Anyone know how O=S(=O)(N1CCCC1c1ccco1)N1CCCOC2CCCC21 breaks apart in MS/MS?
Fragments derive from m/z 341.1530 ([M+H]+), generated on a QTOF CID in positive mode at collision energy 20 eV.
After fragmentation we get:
+++, over 30%: 341.1533 [C16H25N2O4S+]	273.1273 [C12H21N2O3S+]	138.0918 [C8H12NO+]	121.0653 [C8H9O+]
++, 5 to 30%: 221.0957 [C8H17N2O3S+]	142.1230 [C8H16NO+]	141.1149 [C8H15NO+]	140.1071 [C8H14NO+]
